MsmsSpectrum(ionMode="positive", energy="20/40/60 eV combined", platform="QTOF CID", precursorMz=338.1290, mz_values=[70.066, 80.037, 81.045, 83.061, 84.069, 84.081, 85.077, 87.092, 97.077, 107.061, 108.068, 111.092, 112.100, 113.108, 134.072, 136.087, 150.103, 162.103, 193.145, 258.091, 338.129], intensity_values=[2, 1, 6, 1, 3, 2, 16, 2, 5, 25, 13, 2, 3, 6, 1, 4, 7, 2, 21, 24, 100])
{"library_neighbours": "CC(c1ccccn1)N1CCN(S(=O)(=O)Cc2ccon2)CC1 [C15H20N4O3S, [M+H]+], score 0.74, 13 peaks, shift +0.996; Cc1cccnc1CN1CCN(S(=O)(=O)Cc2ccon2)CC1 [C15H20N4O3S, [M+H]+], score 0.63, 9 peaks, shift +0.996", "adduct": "[M+H]+", "neutral_mass": "337.1209", "formula": "C14H19N5O3S", "name": "2-(1-{4-[(1,2-oxazol-3-yl)methanesulfonyl]piperazin-1-yl}ethyl)pyrimidine", "smiles": "CC(c1ncccn1)N1CCN(S(=O)(=O)Cc2ccon2)CC1"}
